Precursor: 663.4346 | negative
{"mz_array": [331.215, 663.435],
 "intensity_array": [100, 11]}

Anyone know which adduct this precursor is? [2M-H]-. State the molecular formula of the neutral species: C18H28N4O2. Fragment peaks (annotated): 331.215 C18H27N4O2-. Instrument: Bruker timsTOF Pro 2. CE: 20 eV. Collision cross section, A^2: 257.3.
